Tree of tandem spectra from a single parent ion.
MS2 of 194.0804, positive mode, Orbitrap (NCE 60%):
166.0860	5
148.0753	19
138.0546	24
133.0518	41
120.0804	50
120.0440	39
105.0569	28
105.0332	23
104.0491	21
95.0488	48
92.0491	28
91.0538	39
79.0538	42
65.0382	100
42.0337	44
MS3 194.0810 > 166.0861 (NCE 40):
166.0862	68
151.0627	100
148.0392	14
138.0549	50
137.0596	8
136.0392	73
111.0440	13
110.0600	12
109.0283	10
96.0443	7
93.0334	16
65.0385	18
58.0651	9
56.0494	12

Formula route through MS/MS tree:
C10H12NO3+ -(CO)-> C9H12NO2+
Ionized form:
[M+H]+
Elemental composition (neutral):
C10H11NO3
Any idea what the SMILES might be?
CN1CCOc2c(C(=O)O)cccc21
